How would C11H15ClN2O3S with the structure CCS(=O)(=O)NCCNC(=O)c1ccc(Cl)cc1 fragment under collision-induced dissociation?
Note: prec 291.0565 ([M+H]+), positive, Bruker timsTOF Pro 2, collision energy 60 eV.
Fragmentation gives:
INTENSE: 111.000. MODERATE: 138.997, 75.023, 74.015.
CCS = 163.5
